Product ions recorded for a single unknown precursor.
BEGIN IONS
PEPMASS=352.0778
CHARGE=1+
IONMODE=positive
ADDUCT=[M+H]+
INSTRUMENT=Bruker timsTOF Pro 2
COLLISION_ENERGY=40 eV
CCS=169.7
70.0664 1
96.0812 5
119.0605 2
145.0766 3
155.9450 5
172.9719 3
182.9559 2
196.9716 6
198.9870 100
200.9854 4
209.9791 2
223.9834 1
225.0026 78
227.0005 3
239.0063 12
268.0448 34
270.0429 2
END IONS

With [M+H]+ as the ion type, we get M = 352.0778 - 1.0073 = 351.0705.
Allowing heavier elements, C14H18BrN5O fits at +3.0 ppm (RDBE 8).
Which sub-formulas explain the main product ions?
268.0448 C11H15BrN3+, loss of C3H4N2O
225.0026 C9H10BrN2+, loss of C5H9N3O
198.9870 C7H8BrN2+, loss of C7H11N3O
196.9716 C7H6BrN2+, loss of C7H13N3O
155.9450 C5H3BrN+, loss of C9H16N4O
96.0812 C6H10N+, loss of C8H9BrN4O
Fragmentation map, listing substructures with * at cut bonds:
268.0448 *C(C)N1CCN(c2ncccc2Br)CC1
225.0026 *CCN(CC*)c1ncccc1Br
155.9450 *c1ncccc1Br
The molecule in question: 1-(3-bromopyridin-2-yl)-4-[1-(3-methyl-1,2,4-oxadiazol-5-yl)ethyl]piperazine (C14H18BrN5O), SMILES Cc1noc(C(C)N2CCN(c3ncccc3Br)CC2)n1.
Note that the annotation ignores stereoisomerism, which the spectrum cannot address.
